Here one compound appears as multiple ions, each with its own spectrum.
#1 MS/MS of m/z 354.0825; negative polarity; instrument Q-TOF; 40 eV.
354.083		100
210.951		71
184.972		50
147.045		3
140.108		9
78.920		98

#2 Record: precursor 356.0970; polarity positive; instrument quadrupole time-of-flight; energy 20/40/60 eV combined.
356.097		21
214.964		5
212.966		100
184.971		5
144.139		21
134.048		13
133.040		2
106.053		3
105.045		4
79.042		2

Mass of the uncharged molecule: 355.0898 from 354.0825 as [M-H]-, 355.0897 from 356.0970 as [M+H]+.
Q: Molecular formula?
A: C15H22BrN3O2
Q: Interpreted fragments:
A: from the [M-H]- precursor, 210.951 C7H4BrN2O-, 184.972 C6H6BrN2-, 140.108 C8H14NO-, 78.920 Br-
Q: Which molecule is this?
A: N-(5-bromo-2-methylpyridin-3-yl)-4-(2-hydroxyethyl)azepane-1-carboxamide
Q: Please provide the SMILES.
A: Cc1ncc(Br)cc1NC(=O)N1CCCC(CCO)CC1
